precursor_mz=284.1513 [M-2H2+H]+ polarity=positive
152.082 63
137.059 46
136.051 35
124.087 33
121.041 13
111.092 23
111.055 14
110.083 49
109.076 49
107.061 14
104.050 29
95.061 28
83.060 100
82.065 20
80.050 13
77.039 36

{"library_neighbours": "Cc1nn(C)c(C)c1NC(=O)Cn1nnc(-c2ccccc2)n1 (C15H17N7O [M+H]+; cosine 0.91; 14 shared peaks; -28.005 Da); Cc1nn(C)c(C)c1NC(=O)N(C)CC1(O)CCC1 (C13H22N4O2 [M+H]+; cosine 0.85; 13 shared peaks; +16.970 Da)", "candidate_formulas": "C12H22FN5O2 (-1.5 ppm), C15H21N5O (+2.5 ppm), C13H26N3O2P (-3.3 ppm), C12H25N5OS (-9.3 ppm); 10 CHNOPSFCl formulas within 10 ppm", "formula": "C15H21N5O", "precursor_ion": "C15H18N5O+", "rdbe": "8", "smiles": "CC(CNC(=O)c1[nH]nc2c1CCCC2)Cn1ccnc1", "instrument": "Bruker timsTOF Pro 2", "collision_energy": "60 eV", "ccs": "169.3"}
